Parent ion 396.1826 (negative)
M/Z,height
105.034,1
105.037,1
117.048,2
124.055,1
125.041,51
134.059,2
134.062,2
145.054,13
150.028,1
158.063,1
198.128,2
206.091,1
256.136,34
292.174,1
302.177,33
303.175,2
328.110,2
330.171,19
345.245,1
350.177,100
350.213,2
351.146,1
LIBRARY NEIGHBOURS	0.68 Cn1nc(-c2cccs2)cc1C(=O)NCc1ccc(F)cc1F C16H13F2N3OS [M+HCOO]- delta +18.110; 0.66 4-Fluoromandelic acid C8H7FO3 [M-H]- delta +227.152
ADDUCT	[M+HCOO]-
FORMULA	C19H26FNO4
PRECURSOR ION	C20H27FNO6-
FRAGMENTS	350.177 C19H25FNO4-, 330.171 C19H24NO4-, 145.054 C9H7NO-, 125.041 C7H6FO-
RDBE	7
GROUPS	amide, benzene ring, aryl fluoride
SMILES	CCOC1CC(NC(=O)COc2cc(C)ccc2F)C12CCOCC2
NAME	N-[(1R,3R)-3-ethoxy-7-oxaspiro[3.5]nonan-1-yl]-2-(2-fluoro-5-methylphenoxy)acetamide
INSTRUMENT	Bruker timsTOF Pro 2
COLLISION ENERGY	20/40/60 eV combined
CCS	191.4
